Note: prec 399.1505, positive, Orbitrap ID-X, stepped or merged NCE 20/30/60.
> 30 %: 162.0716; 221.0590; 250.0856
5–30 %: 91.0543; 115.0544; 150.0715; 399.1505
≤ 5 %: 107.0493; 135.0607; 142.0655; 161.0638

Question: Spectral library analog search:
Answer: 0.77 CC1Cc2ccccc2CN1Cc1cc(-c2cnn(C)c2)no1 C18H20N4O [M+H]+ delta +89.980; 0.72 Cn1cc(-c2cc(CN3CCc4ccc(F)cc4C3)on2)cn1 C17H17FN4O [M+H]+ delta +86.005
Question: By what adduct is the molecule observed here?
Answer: [M+H]+
Question: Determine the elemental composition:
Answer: C20H19F5N2O
Question: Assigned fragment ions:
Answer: 250.0856 C11H12F4NO+; 221.0590 C10H9F4O+; 162.0716 C10H9FN+; 115.0544 C9H7+; 91.0543 C7H7+
Question: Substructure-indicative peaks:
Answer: 91.0543 = benzyl/tropylium
Question: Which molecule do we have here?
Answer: Idalopirdine
Question: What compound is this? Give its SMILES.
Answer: Fc1ccc2c(CCNCc3cccc(OCC(F)(F)C(F)F)c3)c[nH]c2c1
